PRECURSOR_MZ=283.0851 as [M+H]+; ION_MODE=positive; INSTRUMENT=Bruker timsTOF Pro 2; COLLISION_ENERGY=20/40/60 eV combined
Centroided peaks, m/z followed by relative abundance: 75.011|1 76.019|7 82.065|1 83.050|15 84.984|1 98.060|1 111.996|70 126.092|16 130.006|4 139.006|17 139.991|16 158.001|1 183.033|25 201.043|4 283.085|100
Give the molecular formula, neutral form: C13H15ClN2O3
What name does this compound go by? 6-(5-chloropyridine-2-carbonyl)-2,9-dioxa-6-azaspiro[4.5]decane
Q: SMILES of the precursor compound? O=C(c1ccc(Cl)cn1)N1CCOCC12CCOC2
